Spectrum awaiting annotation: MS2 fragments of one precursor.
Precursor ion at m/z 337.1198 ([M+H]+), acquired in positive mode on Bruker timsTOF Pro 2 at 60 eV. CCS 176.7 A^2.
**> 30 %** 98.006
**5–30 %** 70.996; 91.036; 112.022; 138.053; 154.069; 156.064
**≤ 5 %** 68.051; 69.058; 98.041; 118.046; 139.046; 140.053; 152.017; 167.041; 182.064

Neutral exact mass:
336.1119
Give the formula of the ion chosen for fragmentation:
C14H20F3N2O2S+
For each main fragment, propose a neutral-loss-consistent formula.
156.064 C5H9F3NO+; 154.069 C8H12NS+; 138.053 C5H7F3N+
Ion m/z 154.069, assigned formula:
C8H12NS+
The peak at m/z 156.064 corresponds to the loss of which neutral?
C9H11NOS
Formula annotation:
C14H19F3N2O2S
Count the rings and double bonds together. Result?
5
Groups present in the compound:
amide; alcohol; pyrrolidine; thiazole; trifluoromethyl
SMILES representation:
CC(C)(C)c1nc(CC(=O)N2CCC(O)(C(F)(F)F)C2)cs1
